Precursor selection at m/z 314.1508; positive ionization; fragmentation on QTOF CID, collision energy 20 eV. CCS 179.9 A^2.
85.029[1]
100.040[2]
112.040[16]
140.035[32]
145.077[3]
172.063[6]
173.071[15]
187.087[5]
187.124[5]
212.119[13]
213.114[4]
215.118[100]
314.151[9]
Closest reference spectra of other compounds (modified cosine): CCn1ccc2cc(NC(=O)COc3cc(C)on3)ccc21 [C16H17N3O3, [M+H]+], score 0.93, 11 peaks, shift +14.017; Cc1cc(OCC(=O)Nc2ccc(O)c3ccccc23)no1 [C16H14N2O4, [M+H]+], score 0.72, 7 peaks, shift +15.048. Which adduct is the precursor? [M+H]+. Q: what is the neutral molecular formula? C17H19N3O3. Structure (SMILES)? CCCn1ccc2cc(NC(=O)COc3cc(C)on3)ccc21.
